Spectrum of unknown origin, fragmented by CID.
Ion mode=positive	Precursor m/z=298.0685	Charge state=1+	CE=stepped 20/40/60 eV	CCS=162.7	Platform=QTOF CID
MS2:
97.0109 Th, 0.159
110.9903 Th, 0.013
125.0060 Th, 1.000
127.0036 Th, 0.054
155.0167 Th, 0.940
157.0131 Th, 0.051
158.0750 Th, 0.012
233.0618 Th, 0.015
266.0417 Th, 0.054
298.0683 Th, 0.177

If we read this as [M+H]+, the neutral should be 298.0685 - 1.0073 = 297.0612 Da.
Of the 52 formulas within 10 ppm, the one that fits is C12H15N3O2S2 (+2.2 ppm, RDBE 7).
The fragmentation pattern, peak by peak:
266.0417 C11H12N3OS2+, loss of methanol (CH4O)
155.0167 C7H7O2S+, loss of C5H9N3S
125.0060 C6H5OS+, loss of C6H11N3OS
97.0109 C5H5S+, loss of C7H11N3O2S
Assigned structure CCc1nnc(SCc2ccsc2C(=O)OC)n1C; molecular formula C12H15N3O2S2.
